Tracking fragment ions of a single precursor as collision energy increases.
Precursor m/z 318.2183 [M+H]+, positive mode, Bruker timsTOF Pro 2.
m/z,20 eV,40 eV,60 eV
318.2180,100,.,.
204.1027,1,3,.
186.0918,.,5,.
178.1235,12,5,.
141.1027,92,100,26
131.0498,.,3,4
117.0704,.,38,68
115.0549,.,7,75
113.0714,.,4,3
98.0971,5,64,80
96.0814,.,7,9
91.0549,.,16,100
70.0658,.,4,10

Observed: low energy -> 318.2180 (C18H28N3O2+) base peak; high energy -> 91.0549 (C7H7+) base peak.
Which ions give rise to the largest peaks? 178.1235 C11H16NO+; 141.1027 C7H13N2O+; 117.0704 C9H9+; 115.0549 C9H7+; 98.0971 C6H12N+; 91.0549 C7H7+; 70.0658 C4H8N+. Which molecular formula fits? C18H27N3O2. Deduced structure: CN1CCC(NC(=O)N2CCOC(Cc3ccccc3)C2)CC1.
